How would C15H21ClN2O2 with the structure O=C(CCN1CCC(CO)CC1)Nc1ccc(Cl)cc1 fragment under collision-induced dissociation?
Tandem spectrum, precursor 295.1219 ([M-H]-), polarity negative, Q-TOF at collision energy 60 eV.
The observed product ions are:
m/z	112.077	126.011	166.006	180.021
relative abundance	13	100	48	3
annotation	C6H10NO-	C6H5ClN-	C8H5ClNO-	C9H7ClNO-
